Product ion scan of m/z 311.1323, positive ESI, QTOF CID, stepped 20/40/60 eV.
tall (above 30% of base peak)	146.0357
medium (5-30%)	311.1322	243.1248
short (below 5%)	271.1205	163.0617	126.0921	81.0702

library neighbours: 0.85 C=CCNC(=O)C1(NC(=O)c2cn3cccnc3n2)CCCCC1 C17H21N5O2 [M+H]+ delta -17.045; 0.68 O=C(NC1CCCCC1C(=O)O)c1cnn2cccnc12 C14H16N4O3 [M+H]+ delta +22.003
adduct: [M+H]+
candidate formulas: C14H16F2N4O2 (+2.9 ppm), C13H21ClF2N2O2 (-3.0 ppm), C14H25ClFO2P (-4.7 ppm); 36 CHNOPSFCl formulas within 10 ppm
formula: C14H16F2N4O2
precursor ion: C14H17F2N4O2+
groups: amide, pyrazole
smiles: O=C(NC1CCCCC1OC(F)F)c1cnn2ncccc12
name: N-[(1R,2R)-2-(difluoromethoxy)cyclohexyl]pyrazolo[1,5-b]pyridazine-3-carboxamide
